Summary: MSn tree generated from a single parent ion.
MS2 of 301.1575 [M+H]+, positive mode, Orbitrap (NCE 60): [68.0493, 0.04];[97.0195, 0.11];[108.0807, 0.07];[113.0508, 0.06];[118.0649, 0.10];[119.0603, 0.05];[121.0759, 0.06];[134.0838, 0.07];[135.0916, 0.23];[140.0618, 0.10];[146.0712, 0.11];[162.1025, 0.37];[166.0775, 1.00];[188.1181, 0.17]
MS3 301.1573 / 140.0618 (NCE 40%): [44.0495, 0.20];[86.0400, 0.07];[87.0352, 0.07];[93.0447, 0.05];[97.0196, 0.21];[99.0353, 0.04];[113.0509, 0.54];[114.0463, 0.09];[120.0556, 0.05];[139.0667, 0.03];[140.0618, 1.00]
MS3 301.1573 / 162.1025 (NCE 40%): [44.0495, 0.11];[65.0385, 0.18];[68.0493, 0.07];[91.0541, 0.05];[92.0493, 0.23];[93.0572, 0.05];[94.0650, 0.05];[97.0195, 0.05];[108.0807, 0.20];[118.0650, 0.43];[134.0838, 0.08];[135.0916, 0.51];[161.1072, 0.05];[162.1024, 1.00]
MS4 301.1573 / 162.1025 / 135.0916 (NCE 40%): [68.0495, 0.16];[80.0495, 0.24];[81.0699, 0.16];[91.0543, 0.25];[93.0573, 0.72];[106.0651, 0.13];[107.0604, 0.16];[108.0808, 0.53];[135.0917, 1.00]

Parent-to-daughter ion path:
C15H18FN6+, minus C9H11N3 gives C6H7FN3+
C15H18FN6+, minus C6H6FN3 gives C9H12N3+, minus CHN gives C8H11N2+
formula: C15H17FN6
smiles: C1CN(c2cc(C3CC3)ncn2)CCN1c1ncncc1F
